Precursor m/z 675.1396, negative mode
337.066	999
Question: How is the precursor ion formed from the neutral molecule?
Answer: [2M-H]-
Question: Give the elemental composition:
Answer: C15H15FN2O4S
Question: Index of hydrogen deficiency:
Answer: 9
Question: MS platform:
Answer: Bruker timsTOF Pro 2
Question: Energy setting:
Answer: 20 eV
Question: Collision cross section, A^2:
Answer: 290.4
